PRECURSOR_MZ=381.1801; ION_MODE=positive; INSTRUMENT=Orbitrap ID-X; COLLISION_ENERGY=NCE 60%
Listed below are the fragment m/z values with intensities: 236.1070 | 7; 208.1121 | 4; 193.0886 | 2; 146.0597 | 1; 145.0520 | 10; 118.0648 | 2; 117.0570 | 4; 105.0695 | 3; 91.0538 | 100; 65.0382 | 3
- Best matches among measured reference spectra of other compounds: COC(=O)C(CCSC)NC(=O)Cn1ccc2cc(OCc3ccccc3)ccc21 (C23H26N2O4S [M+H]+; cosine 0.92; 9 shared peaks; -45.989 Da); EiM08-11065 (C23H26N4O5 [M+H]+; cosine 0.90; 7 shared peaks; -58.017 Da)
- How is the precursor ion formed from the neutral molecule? [M+H]+
- What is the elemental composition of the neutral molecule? C22H24N2O4
- What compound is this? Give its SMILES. OC(=O)C(NC(=O)Cn1ccc2cc(OCc3ccccc3)ccc21)C(C)C
